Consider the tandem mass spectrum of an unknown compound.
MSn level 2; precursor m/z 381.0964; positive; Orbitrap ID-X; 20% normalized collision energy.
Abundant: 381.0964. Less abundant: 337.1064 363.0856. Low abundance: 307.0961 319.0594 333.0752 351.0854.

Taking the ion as [M+H]+, the neutral mass is 381.0964 - 1.0073 = 380.0891 Da.
Accurate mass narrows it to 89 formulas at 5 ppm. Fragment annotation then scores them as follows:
C11H14F2N6O7 -0.2 ppm, 100%
C12H26FO6PS2 -0.3 ppm, 100%
C13H17F5O7 -0.8 ppm, 100%
C21H16O7 -1.3 ppm, 100%
Parsimony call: C21H16O7 (-1.3 ppm, RDBE 14) beats C13H17F5O7, which covers the fragments equally but needs more heteroatom kinds.
So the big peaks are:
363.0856 C21H15O6+, loss of water (H2O)
351.0854 C20H15O6+, loss of formaldehyde (CH2O)
337.1064 C20H17O5+, loss of carbon dioxide (CO2)
333.0752 C20H13O5+, loss of CH4O2
Cleaved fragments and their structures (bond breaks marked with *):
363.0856 *c1c2c(c(-c3ccc4c(c3)OCO4)c3cc(OC)c(OC)cc13)C(=O)OC2
337.1064 *Cc1c(*)c(-c2ccc3c(c2)OCO3)c2cc(OC)c(OC)cc2c1O
Compound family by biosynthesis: Shikimates and Phenylpropanoids; Lignans; Arylnaphthalene and aryltetralin lignans
What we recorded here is Diphyllin, with formula C21H16O7 and SMILES COc1cc2c(O)c3c(c(-c4ccc5c(c4)OCO5)c2cc1OC)C(=O)OC3.
